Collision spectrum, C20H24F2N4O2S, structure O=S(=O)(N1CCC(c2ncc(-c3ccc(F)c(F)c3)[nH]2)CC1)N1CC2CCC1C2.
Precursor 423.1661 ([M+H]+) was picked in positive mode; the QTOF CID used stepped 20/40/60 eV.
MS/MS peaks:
# Major, over 30%
326.0784 [C14H14F2N3O2S+] / 423.1672 [C20H25F2N4O2S+]
# Moderate, 5 to 30%
82.0659 [C5H8N+] / 98.0970 [C6H12N+] / 181.0577 [C9H7F2N2+] / 207.0733 [C11H9F2N2+] / 208.0687 / 233.0889 [C13H11F2N2+] / 262.1157 [C14H14F2N3+]
# Minor, up to 5%
154.0467 / 234.0851 [C12H10F2N3+]
Collision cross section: 197.8
